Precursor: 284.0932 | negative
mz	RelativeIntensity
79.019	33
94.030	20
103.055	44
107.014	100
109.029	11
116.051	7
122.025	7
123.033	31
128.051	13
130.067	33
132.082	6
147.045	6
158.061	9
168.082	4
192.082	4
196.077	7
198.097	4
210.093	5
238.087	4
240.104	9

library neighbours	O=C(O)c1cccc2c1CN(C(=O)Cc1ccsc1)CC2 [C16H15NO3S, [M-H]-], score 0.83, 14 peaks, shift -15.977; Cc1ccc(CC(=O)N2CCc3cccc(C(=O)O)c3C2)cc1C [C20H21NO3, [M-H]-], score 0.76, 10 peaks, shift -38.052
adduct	[M-H]-
formula	C16H15NO4
groups	carboxylic acid; amide; benzene ring; furan
smiles	O=C(O)c1cccc2c1CN(C(=O)Cc1ccoc1)CC2
instrument	Bruker timsTOF Pro 2
collision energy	40 eV
ccs	166.0
